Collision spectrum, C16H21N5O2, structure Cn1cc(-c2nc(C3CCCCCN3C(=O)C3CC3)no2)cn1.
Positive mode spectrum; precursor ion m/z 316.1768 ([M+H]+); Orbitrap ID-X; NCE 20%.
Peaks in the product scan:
- major (30-100%): 98.096 [C6H12N+]; 166.123 [C10H16NO+]
- moderate (5-30%): 109.040 [C5H5N2O+]; 123.092 [C7H11N2+]; 248.151 [C12H18N5O+]
- minor (0-5%): 69.034 [C4H5O+]; 190.134 [C11H16N3+]; 316.177 [C16H22N5O2+]
